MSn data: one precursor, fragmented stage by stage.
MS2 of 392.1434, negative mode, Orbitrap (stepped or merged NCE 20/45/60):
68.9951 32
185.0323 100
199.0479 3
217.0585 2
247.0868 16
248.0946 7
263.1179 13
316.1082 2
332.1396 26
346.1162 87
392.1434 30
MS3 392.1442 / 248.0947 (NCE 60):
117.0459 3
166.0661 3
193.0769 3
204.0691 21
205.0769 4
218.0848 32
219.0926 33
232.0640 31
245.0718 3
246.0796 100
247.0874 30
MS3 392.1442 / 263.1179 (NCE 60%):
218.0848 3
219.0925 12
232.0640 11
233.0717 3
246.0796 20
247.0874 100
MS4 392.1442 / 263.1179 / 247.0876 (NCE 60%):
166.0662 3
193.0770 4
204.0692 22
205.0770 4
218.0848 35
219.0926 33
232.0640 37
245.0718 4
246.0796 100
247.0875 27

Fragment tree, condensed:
C22H22N3O2S-, minus C6H10NOS gives C16H12N2O-
C22H22N3O2S-, minus C5H7NOS gives C17H15N2O-, minus CH4 gives C16H11N2O-
{"adduct": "[M-H]-", "formula": "C22H23N3O2S", "smiles": "COc1cccc(Nc2cc(C(=O)N3CCSCC3)nc3ccc(C)cc23)c1", "name": "N-(3-METHOXYPHENYL)-6-METHYL-2-(THIOMORPHOLINE-4-CARBONYL)QUINOLIN-4-AMINE"}
